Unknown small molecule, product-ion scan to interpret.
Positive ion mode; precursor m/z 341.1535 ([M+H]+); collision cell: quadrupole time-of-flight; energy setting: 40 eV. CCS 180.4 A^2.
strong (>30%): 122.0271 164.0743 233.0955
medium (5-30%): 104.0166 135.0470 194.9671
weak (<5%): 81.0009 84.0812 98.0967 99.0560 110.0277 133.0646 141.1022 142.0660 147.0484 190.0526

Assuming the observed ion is [M+H]+, M is 341.1535 - 1.0073 = 340.1462 Da.
Taking C16H24N2O4S from the 58 candidates at 10 ppm (+1.6 ppm error, RDBE 6).
Interpreting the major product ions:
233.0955 C9H17N2O3S+, loss of C7H8O
190.0526 C7H12NO3S+, loss of C9H13NO
164.0743 C6H14NO2S+, loss of C10H11NO2
135.0470 C5H11O2S+, loss of C11H14N2O2
122.0271 C3H8NO2S+, loss of C13H17NO2
104.0166 C3H6NOS+, loss of C13H19NO3
84.0812 C5H10N+, loss of C11H15NO4S
ID: Cc1cccc(OCCNC(=O)N2CCC(C)S(=O)(=O)CC2)c1  FORMULA: C16H24N2O4S
